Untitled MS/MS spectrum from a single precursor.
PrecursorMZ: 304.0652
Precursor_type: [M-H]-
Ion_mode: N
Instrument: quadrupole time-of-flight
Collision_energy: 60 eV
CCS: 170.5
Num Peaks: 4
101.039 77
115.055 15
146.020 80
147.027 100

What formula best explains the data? C15H15NO4S
Structure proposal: N1(C(=O)c2sc3ccccc3c2C)CCOC(C(=O)O)C1
